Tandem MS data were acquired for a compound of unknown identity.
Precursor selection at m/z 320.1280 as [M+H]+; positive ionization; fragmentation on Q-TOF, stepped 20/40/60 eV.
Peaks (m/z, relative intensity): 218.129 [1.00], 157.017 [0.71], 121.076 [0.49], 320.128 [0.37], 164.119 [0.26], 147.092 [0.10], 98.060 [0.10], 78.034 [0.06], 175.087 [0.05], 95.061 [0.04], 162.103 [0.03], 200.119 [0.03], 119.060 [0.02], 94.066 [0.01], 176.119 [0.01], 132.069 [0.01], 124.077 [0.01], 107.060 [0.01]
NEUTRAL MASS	319.1200
PRECURSOR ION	C15H19ClN5O+
FRAGMENTS	218.129 C12H16N3O+; 164.119 C9H14N3+; 157.017 C6H6ClN2O+; 147.092 C9H11N2+; 121.076 C7H9N2+
FORMULA	C15H18ClN5O
RDBE	9
GROUPS	amide, aniline nitrogen, pyridine, piperazine, pyrazole, aryl chloride
SMILES	O=C(CCn1cc(Cl)cn1)N1CCN(c2ccccn2)CC1
